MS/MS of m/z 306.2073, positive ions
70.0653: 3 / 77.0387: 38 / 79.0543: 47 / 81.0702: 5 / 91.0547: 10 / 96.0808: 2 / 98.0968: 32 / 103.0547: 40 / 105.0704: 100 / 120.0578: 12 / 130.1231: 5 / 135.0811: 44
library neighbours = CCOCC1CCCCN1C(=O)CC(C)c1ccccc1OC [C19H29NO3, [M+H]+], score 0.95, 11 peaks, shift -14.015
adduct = [M+H]+
neutral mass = 305.1991
candidate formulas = C18H27NO3 (+3.0 ppm), C16H29F2NS (+3.8 ppm), C12H28N5O2P (+6.4 ppm); 10 CHNOPSFCl formulas within 10 ppm
formula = C18H27NO3
smiles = COCC1CCCCN1C(=O)CC(C)c1ccccc1OC
instrument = Bruker timsTOF Pro 2
collision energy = 60 eV
ccs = 171.5
